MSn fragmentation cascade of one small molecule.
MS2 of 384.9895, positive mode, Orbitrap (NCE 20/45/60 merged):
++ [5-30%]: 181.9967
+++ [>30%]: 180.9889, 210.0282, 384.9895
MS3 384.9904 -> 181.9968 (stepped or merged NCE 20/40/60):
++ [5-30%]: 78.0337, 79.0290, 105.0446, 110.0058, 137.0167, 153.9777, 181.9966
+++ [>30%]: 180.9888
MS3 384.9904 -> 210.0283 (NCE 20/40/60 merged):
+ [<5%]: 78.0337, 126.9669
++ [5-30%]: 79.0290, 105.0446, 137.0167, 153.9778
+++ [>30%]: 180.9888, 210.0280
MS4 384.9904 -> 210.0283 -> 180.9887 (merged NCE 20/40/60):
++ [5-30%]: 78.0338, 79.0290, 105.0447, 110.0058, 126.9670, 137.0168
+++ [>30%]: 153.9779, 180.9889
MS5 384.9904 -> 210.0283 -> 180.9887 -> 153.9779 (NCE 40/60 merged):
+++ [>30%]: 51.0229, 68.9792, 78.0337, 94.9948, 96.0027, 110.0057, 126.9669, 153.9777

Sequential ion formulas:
C15H14ClN2O2S3+ -(C8H8ClO2S)-> C7H6N2S2+
C15H14ClN2O2S3+ -(C6H4ClO2S)-> C9H10N2S2+ -(C2H5)-> C7H5N2S2+ -(CHN)-> C6H4NS2+
adduct	[M+H]+
formula	C15H13ClN2O2S3
smiles	CCSc1nc2ccc(NS(=O)(=O)c3ccccc3Cl)cc2s1
name	2-CHLORO-N-[2-(ETHYLSULFANYL)-1,3-BENZOTHIAZOL-6-YL]BENZENE-1-SULFONAMIDE
